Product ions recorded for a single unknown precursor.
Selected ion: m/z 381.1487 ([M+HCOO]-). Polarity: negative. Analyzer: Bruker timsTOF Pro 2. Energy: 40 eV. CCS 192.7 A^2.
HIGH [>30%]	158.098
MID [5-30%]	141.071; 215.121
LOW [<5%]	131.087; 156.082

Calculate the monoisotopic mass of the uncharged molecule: 336.1508. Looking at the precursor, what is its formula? C18H25N2O5S-. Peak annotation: 215.121 C13H15N2O-; 158.098 C11H12N-; 141.071 C11H9-. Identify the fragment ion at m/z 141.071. C11H9-. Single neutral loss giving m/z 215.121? C5H10O4S. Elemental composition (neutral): C17H24N2O3S. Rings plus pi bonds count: 7. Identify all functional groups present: sulfone; urea; benzene ring. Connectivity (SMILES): CCS(=O)(=O)CCN(C)C(=O)NCC1C2Cc3ccccc3C12. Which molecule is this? 1-({1H,1aH,6H,6aH-cyclopropa[a]inden-1-yl}methyl)-3-[2-(ethanesulfonyl)ethyl]-3-methylurea.
